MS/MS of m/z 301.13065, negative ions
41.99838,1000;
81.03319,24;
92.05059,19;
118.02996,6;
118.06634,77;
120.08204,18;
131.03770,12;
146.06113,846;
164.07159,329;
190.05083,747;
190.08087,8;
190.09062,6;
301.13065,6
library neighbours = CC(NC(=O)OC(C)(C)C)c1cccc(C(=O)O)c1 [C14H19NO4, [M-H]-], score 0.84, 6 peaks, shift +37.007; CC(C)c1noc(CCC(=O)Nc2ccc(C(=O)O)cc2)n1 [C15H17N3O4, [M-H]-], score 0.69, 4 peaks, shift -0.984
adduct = [M-H]-
candidate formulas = C15H18N4O3 (+0.1 ppm), C14H26Cl2F2 (-0.1 ppm), C12H19FN4O4 (-3.7 ppm); 16 CHNOPSFCl formulas within 5 ppm
formula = C15H18N4O3
smiles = CCn1ccc(NC(=O)Nc2cccc(CCC(=O)O)c2)n1
instrument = Orbitrap ID-X, MSn scans merged into one pseudo-MS2
collision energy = stepped or merged NCE 15/20/40/60
